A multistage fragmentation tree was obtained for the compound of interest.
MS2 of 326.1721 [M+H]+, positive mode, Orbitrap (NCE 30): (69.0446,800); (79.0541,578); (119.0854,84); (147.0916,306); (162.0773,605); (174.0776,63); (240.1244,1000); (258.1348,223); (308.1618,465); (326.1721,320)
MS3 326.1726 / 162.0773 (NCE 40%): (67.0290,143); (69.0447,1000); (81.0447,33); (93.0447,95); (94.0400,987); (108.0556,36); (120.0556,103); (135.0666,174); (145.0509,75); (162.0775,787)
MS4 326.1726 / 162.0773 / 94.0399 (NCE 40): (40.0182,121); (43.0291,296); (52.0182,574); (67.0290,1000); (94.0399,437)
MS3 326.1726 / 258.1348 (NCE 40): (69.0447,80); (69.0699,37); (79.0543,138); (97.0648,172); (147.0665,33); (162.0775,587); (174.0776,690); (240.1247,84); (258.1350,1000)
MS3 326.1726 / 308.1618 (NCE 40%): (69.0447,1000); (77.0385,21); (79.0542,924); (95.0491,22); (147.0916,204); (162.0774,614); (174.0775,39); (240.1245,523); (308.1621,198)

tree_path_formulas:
C16H20N7O+, minus C9H12N2O gives C7H8N5+, minus C3H4N2 gives C4H4N3+
C16H20N7O+, minus C3H4N2 gives C13H16N5O+
C16H20N7O+, minus H2O gives C16H18N7+
{"formula": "C16H19N7O", "smiles": "OC1CC(Cn2cccn2)CC1Nc1nccc(-n2ccnc2)n1"}
